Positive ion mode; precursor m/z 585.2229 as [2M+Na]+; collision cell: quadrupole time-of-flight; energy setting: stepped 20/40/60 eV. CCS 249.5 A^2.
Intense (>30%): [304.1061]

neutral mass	281.1164
formula	C16H15N3O2
precursor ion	C32H30N6NaO4+
fragments	304.1061 C16H15N3NaO2+
